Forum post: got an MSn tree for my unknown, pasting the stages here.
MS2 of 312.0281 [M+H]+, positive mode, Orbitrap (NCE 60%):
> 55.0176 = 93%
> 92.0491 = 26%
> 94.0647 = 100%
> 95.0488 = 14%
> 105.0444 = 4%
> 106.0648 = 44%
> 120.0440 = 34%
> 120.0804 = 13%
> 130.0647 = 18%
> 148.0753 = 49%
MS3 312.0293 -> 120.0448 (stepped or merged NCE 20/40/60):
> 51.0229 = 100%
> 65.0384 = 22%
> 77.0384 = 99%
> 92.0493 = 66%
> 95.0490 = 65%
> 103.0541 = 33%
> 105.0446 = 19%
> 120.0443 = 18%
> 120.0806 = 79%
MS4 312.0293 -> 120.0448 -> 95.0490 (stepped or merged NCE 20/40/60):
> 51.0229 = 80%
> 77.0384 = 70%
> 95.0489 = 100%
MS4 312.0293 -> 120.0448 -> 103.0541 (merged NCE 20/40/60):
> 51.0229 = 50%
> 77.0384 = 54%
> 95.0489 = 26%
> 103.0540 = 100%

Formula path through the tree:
C12H14N3OS3+ -(C5H8N2S3)-> C7H6NO+
Write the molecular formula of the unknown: C12H13N3OS3
Predicted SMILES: CSc1nsc(SCCC(=O)Nc2ccccc2)n1
